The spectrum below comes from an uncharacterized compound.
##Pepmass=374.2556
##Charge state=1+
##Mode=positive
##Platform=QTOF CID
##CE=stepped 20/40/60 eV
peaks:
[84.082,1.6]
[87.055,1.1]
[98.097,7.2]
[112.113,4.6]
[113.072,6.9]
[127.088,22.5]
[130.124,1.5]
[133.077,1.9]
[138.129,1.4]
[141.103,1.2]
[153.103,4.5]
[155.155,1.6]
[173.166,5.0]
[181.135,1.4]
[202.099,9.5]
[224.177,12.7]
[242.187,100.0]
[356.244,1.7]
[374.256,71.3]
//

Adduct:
[M+H]+
Composition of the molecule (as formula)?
C20H31N5O2
Which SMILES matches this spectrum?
c1cccc2nc(C)n(CCNC(=O)N3CCN(CC(C)(C)O)C(C)C3)c12
